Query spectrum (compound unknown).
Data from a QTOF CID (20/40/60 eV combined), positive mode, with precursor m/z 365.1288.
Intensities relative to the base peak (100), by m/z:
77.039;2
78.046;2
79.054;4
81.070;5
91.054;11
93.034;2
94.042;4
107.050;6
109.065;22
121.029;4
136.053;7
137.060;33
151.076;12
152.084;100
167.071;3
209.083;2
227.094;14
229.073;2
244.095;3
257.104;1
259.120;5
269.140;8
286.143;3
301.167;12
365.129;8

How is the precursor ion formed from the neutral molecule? [M+H]+
Ion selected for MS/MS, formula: C16H21N4O4S+
To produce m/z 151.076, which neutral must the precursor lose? C7H10N4O2S
Any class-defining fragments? 77.039 = phenyl
Empirical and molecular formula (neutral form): C16H20N4O4S
How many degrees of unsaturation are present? 9
Which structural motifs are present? methoxy, nitrile, sulfonamide, benzene ring, pyrazole
SMILES: COc1cc(S(=O)(=O)Nc2nn(C(C)C)cc2C#N)c(C)cc1OC
